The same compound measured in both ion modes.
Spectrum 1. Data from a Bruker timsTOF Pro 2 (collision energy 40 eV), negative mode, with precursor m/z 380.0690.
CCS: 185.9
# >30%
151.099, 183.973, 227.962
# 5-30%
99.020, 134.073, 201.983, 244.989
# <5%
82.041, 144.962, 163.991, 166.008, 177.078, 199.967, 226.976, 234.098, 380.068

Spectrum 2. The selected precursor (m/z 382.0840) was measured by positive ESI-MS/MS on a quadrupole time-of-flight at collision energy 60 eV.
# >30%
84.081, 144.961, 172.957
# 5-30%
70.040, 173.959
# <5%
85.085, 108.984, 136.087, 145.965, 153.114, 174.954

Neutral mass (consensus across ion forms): 381.0763 from 380.0690 as [M-H]-; 381.0767 from 382.0840 as [M+H]+
- Molecular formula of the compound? C16H17Cl2N5O2
- What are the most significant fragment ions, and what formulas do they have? from the [M+H]+ precursor, 172.957 C7H3Cl2O+, 144.961 C6H3Cl2+, 108.984 C6H2Cl+, 84.081 C5H10N+, 70.040 C2H4N3+
- Compound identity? 3,4-dichloro-N-{2-oxo-2-[2-(1H-1,2,4-triazol-3-yl)piperidin-1-yl]ethyl}benzamide
- Deduced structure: O=C(NCC(=O)N1CCCCC1c1nc[nH]n1)c1ccc(Cl)c(Cl)c1
